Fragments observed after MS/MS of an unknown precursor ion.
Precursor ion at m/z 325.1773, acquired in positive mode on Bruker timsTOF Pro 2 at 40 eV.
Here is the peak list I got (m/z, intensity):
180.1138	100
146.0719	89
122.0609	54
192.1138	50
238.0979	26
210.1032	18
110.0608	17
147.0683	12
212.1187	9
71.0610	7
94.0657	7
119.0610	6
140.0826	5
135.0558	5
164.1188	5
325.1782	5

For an [M+H]+ ion, the uncharged species has mass 325.1773 - 1.0073 = 324.1700 Da.
Tolerance 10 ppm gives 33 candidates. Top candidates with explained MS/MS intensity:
C17H20N6O +0.5 ppm, 100%
C14H21FN6O2 -3.0 ppm, 87%
C15H25N4O2P -4.6 ppm, 87%
C16H25ClN4O -5.1 ppm, 87%
C17H20N6O is favoured by the fragmentation data (+0.5 ppm; RDBE 11).
Top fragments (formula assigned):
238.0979 C14H12N3O+, loss of C3H9N3
192.1138 C10H14N3O+, loss of C7H7N3
180.1138 C9H14N3O+, loss of C8H7N3
146.0719 C8H8N3+, loss of C9H13N3O
94.0657 C6H8N+, loss of C11H13N5O
Output: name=2-{3-[2-(dimethylamino)-6-hydroxypyrimidin-4-yl]pyrrolidin-1-yl}-4-methylpyridine-3-carbonitrile; formula=C17H20N6O; smiles=Cc1ccnc(N2CCC(c3cc(O)nc(N(C)C)n3)C2)c1C#N
